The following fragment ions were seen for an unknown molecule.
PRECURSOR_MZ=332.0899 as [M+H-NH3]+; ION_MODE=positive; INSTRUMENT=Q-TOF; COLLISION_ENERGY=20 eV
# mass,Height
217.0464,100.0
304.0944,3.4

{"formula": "C18H15F3N2O2", "smiles": "NC(=O)C1CC(F)CN1C(=O)c1cccc(-c2c(F)cccc2F)c1"}
